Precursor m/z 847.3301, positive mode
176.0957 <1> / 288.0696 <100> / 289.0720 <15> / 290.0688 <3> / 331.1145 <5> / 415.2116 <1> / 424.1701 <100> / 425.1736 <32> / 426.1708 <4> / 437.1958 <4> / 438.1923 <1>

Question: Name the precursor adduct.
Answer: [2M+H]+
Question: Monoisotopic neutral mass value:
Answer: 423.1617
Question: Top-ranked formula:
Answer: C23H25N3O3S
Question: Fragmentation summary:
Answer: 288.0696 C15H14NO3S+
Question: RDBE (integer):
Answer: 13
Question: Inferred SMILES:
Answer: Cc1ccc(S(=O)(=O)N(C)c2ccc(C(=O)N3CCn4cccc4C3C)cc2)cc1
Question: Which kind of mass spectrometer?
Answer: Bruker timsTOF Pro 2
Question: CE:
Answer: stepped 20/40/60 eV
Question: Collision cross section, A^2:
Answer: 276.2
